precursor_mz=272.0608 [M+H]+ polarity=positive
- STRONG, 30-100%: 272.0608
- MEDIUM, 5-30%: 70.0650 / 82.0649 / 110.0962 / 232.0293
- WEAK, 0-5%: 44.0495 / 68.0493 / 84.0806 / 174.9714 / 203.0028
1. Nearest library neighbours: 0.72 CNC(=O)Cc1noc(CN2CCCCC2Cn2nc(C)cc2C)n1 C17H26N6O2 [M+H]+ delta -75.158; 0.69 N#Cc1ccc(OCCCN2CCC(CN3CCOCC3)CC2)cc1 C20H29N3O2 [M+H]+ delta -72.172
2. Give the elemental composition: C13H15Cl2NO
3. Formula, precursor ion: C13H16Cl2NO+
4. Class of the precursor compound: Benzene and substituted derivatives / Halobenzenes
5. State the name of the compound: Clorgiline
6. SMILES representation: c1(OCCCN(C)CC#C)ccc(Cl)cc1Cl
7. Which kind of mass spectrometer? Orbitrap ID-X
8. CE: NCE 20
